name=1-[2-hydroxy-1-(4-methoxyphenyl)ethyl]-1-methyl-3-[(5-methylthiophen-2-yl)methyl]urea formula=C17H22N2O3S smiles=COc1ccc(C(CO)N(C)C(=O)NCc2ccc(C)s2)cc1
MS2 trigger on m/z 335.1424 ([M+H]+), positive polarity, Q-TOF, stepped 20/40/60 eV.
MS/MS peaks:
(74.060 6.5) C3H8NO+ | (77.039 7.4) C6H5+ | (90.047 4.3) C7H6+ | (91.055 42.0) C7H7+ | (103.055 5.8) C8H7+ | (105.070 7.6) C8H9+ | (108.057 7.7) C7H8O+ | (109.065 11.5) C7H9O+ | (111.027 26.1) C6H7S+ | (118.043 10.3) | (119.050 18.3) C8H7O+ | (121.066 23.2) C8H9O+ | (123.081 8.0) C8H11O+ | (133.065 20.9) C9H9O+ | (134.064 5.5) | (149.084 8.7) C9H11NO+ | (151.076 100.0) C9H11O2+ | (164.108 49.6) C10H14NO+ | (185.075 5.7) C8H13N2OS+ | (208.098 31.7) C11H14NO3+
Collision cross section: 183.3
